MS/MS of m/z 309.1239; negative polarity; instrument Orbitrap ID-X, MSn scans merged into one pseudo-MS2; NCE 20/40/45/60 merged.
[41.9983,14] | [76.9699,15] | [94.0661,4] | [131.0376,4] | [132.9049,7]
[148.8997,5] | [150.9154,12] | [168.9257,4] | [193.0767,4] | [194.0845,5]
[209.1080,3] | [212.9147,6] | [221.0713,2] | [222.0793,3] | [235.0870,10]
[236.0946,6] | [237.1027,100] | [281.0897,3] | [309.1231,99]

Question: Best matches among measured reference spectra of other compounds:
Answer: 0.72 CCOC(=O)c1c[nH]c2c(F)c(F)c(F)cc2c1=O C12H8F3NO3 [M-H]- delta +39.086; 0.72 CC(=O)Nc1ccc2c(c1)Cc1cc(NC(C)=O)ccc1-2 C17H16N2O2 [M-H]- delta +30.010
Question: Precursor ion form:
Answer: [M-H]-
Question: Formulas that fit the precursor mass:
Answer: C18H18N2O3 (-1.8 ppm), C13H18F4N2O2 (+2.4 ppm), C11H18N8OS (-4.0 ppm); 21 CHNOPSFCl formulas within 5 ppm
Question: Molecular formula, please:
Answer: C18H18N2O3
Question: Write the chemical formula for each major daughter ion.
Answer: 237.1027 C15H13N2O-, 236.0946 C15H12N2O-, 235.0870 C15H11N2O-, 194.0845 C13H10N2-, 193.0767 C13H9N2-, 131.0376 C8H5NO-, 94.0661 C6H8N-, 41.9983 CNO-
Question: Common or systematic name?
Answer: VEGF Receptor 2 Kinase Inhibitor I
Question: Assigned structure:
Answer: CCOC(=O)c1c(C)[nH]c(C=C2C(=O)Nc3ccccc32)c1C
